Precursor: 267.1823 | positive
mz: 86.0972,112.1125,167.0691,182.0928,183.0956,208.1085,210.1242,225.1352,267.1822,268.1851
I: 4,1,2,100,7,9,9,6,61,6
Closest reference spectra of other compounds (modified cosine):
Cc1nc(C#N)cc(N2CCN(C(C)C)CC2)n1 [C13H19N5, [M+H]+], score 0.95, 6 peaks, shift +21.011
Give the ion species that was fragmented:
[M+H]+
Monoisotopic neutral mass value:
266.1743
Predicted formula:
C13H22N4O2
Can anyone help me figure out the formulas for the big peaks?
210.1242 C10H16N3O2+; 208.1085 C10H14N3O2+; 182.0928 C8H12N3O2+
Which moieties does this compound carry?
methoxy; tertiary amine; piperazine; pyrimidine
Annotation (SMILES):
COc1cc(OC)nc(N2CCN(C(C)C)CC2)n1
Instrument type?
Bruker timsTOF Pro 2
Energy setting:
20 eV
Collision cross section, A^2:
165.9
